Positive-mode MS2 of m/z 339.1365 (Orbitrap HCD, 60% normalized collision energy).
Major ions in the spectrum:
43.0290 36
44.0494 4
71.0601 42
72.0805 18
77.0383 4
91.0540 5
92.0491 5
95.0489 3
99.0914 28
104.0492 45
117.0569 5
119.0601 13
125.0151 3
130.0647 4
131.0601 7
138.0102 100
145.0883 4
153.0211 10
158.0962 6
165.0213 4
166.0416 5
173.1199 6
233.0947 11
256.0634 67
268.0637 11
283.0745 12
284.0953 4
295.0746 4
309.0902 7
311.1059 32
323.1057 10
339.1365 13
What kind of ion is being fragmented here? [M+H]+
What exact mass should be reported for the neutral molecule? 338.1298
Dominant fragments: 311.1059 C17H16ClN4+, 283.0745 C15H12ClN4+, 72.0805 C4H10N+
Annotation, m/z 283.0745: C15H12ClN4+
Substructure-indicative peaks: 125.0151 = chlorobenzyl; 77.0383 = phenyl
Molecular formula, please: C19H19ClN4
Give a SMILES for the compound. CCN(CC)c1nc(-c2ccc(Cl)cc2)nnc1-c1ccccc1
